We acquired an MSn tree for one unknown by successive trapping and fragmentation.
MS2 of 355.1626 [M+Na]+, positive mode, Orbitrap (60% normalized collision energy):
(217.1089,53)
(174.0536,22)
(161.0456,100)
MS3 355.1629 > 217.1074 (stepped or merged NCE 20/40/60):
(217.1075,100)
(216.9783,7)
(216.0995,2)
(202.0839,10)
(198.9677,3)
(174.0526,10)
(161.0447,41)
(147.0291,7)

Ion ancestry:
C18H24N2NaO4+ -(C7H8NO2)-> C11H16NNaO2+
{"formula": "C18H24N2O4", "smiles": "Cc1c(OCC(=O)NCc2ccco2)c(=O)ccn1CCC(C)C"}
